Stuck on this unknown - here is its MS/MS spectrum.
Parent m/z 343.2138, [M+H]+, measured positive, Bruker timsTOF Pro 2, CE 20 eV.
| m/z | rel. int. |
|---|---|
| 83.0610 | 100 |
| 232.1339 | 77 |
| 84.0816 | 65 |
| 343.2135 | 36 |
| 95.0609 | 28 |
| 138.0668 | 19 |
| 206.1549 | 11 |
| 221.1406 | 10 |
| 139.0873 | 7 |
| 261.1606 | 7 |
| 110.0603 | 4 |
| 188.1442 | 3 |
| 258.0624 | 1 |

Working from [M+H]+: M = 343.2138 - 1.0073 = 342.2065 Da.
Of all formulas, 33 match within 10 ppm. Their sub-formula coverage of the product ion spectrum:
C19H26N4O2 +2.8 ppm, 100%
C14H27ClN8 +5.3 ppm, 96%
C12H23FN10O +7.3 ppm, 100%
Tie-break: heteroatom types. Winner C19H26N4O2 (+2.8 ppm, RDBE 9); runner-up C12H23FN10O needs more element kinds.
Product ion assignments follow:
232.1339 C14H18NO2+, loss of C5H9N3
221.1406 C11H17N4O+, loss of C8H10O
206.1549 C13H20NO+, loss of C6H7N3O
138.0668 C6H8N3O+, loss of C13H19NO
95.0609 C5H7N2+, loss of C14H20N2O2
84.0816 C5H10N+, loss of C14H17N3O2; tetrahydropyridinium (piperidine type)
83.0610 C4H7N2+, loss of C15H20N2O2
Suggested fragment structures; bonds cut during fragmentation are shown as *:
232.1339 *C(=O)N1CCC(Oc2c(C)cccc2C)CC1
221.1406 *C1CCN(C(=O)NCc2cnn(C)c2)CC1
206.1549 *N1CCC(Oc2c(C)cccc2C)CC1
138.0668 *C(=O)NCc1cnn(C)c1
Conclusion: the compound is Cc1cccc(C)c1OC1CCN(C(=O)NCc2cnn(C)c2)CC1, formula C19H26N4O2.
